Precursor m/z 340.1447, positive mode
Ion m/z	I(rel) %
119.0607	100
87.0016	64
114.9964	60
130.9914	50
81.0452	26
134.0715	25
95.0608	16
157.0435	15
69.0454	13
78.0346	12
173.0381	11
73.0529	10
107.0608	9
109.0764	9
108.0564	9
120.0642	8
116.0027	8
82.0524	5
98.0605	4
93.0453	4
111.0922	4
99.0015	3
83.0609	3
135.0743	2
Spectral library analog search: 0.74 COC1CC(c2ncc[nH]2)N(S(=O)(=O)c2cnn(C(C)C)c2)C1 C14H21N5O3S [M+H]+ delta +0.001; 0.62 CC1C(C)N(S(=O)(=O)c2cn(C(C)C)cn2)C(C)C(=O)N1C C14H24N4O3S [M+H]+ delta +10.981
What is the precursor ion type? [M+H]+
What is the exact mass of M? 339.1365
Composition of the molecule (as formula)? C14H21N5O3S
Major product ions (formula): 119.0607 C7H7N2+; 114.9964 C3H3N2OS+; 87.0016 C2H3N2S+
Q: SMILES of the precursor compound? COC1CC(c2ncc[nH]2)N(S(=O)(=O)c2cn(C(C)C)cn2)C1
Instrument: Bruker timsTOF Pro 2
Collision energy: 60 eV
Collision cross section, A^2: 177.8
